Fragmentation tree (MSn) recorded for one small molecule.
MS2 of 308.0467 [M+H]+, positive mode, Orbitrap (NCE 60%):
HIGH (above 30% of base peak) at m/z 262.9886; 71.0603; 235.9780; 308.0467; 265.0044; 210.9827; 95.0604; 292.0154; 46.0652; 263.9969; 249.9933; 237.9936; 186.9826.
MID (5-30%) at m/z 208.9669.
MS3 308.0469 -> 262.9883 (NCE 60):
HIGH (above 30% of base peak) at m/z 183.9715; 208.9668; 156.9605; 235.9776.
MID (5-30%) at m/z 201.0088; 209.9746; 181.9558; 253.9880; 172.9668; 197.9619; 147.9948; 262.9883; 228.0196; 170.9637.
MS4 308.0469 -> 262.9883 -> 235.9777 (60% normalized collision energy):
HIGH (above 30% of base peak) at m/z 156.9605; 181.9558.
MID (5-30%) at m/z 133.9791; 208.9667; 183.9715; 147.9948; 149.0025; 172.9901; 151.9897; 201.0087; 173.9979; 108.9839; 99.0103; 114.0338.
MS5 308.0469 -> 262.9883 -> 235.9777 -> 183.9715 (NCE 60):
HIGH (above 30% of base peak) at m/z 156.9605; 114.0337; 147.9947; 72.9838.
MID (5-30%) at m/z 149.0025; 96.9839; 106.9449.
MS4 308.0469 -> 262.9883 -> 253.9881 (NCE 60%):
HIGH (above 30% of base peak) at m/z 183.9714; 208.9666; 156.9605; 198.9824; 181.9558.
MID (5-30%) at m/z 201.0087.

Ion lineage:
C13H12Cl2N5+ -(C2H7N)-> C11H5Cl2N4+ -(CHN)-> C10H4Cl2N3+ -(C2N2)-> C8H4Cl2N+
{"formula": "C13H11Cl2N5", "smiles": "n1cnc2c(cnn2-c2ccc(Cl)c(Cl)c2)c1N(C)C"}
